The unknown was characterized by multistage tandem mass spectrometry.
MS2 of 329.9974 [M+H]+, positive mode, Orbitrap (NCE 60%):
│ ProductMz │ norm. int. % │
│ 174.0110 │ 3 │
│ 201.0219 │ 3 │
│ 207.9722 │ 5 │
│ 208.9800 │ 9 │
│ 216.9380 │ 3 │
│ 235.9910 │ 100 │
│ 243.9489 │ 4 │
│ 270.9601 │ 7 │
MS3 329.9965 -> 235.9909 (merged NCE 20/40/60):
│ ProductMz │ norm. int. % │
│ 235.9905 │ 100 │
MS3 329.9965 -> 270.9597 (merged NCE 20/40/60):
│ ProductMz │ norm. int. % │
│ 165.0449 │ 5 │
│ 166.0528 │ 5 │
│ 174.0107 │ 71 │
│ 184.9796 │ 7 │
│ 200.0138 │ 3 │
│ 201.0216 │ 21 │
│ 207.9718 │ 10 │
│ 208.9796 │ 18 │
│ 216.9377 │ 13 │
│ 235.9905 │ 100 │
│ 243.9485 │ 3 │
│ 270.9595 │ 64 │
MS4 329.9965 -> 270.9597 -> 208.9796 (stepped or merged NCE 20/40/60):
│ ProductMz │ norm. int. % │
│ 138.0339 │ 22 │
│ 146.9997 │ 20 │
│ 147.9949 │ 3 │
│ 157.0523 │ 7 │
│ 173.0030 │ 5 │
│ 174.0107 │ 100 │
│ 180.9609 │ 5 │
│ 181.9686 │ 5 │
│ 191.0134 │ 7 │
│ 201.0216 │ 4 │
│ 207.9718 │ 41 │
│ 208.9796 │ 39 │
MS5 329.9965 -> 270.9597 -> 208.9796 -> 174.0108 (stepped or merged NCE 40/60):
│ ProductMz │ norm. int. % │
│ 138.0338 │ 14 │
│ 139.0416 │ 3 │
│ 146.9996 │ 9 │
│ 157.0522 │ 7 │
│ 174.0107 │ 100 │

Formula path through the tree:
C13H11Cl3N3O+ -(C2H5ClNO)-> C11H6Cl2N2+
C13H11Cl3N3O+ -(C2H5NO)-> C11H6Cl3N2+
1. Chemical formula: C13H10Cl3N3O
2. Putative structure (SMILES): CNC(=O)c1ccc(-c2cc(Cl)cc(Cl)c2Cl)c(N)n1
